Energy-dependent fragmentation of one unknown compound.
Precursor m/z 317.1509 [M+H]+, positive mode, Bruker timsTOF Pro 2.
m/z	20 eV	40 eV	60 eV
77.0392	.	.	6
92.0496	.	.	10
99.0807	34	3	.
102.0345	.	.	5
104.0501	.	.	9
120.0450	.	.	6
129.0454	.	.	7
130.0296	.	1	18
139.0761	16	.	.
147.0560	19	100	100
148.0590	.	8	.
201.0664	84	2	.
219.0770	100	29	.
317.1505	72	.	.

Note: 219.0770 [C11H11N2O3+] is the top peak at low CE, replaced by 147.0560 [C8H7N2O+] once the energy is high.
{"formula": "C17H20N2O4", "name": "2-methoxycyclopentyl 3-(4-oxo-3,4-dihydroquinazolin-3-yl)propanoate", "smiles": "COC1CCCC1OC(=O)CCn1cnc2ccccc2c1=O"}
